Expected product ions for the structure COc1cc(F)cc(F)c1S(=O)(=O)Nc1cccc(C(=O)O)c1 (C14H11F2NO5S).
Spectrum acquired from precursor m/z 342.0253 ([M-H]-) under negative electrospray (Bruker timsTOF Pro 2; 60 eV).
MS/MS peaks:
strong (>30%): 93.0152 113.0212 123.0127 164.0510 199.0441
medium (5-30%): 73.0081 90.0355 128.0081 144.0017 151.0422 171.0493 176.0493 179.0377 184.0566 198.0354
weak (<5%): 140.0505
Ion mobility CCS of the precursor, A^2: 167.6
